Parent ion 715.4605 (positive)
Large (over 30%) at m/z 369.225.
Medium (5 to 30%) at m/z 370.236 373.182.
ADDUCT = [2M+Na]+
FORMULA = C19H30N4O2
PRECURSOR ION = C38H60N8NaO4+
INSTRUMENT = Bruker timsTOF Pro 2
COLLISION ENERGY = 20 eV
CCS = 263.4
